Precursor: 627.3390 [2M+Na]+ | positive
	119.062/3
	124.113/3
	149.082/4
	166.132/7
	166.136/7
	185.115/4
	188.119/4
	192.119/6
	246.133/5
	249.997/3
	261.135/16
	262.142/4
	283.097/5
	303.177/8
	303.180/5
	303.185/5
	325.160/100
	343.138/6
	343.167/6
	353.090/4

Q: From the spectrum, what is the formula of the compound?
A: C16H22N4O2
Q: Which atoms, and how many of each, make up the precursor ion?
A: C32H44N8NaO4+
Q: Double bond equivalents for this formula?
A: 8
Q: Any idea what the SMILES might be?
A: Cc1cc(C2CCCN(C(=O)c3cc(C(C)C)no3)C2)n[nH]1
Q: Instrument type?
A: Bruker timsTOF Pro 2
Q: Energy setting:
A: 60 eV
Q: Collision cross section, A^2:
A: 245.9
